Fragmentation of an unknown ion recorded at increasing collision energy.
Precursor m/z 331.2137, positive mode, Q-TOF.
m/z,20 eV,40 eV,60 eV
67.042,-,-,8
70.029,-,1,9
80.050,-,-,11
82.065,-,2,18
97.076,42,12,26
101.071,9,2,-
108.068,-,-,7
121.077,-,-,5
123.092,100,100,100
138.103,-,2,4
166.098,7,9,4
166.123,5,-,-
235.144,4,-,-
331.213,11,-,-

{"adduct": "[M+H]+", "fragments": "123.092 C7H11N2+, 97.076 C5H9N2+, 80.050 C5H6N+", "formula": "C18H26N4O2", "smiles": "Cc1cccc(OC(C)CNC(=O)NC(C)c2cn(C)nc2C)c1"}
